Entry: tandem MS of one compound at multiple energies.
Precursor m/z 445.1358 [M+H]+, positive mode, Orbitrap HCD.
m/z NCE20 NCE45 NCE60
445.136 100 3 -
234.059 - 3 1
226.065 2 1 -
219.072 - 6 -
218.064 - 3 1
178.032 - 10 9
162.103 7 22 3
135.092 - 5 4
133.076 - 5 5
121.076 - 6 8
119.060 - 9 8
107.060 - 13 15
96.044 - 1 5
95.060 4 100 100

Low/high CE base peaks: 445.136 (C21H25N4O3S2+) / 95.060 (C5H7N2+).
{"formula": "C21H24N4O3S2", "name": "1-{[5-(2-CYCLOPENTYL-1,3-OXAZOL-5-YL)THIOPHEN-2-YL]SULFONYL}-4-(PYRIDIN-2-YL)PIPERAZINE", "smiles": "c1(-c2cnc(C3CCCC3)o2)ccc(S(=O)(=O)N2CCN(c3ccccn3)CC2)s1"}
